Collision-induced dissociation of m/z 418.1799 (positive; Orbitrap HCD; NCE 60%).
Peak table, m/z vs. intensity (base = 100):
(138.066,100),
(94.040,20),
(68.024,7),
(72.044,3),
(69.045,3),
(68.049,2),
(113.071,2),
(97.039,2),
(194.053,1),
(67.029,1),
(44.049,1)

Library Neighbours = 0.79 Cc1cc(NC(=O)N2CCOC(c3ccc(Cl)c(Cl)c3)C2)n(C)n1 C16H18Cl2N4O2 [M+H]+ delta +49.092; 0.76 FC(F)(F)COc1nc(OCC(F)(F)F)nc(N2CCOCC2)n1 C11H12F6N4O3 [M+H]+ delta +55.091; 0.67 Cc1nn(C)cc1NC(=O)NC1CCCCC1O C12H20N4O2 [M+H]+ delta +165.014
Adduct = [M+H]+
Neutral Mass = 417.1725
Candidate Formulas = C19H21F2N7O2 (+0.3 ppm), C17H26F2N5O3P (-3.6 ppm), C23H28ClNO4 (+4.6 ppm); 63 CHNOPSFCl formulas within 5 ppm
Formula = C19H21F2N7O2
Smiles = c1ccc2c(c1)nc(C(F)F)n2-c1nc(N2CCOCC2)nc(N2CCOCC2)n1
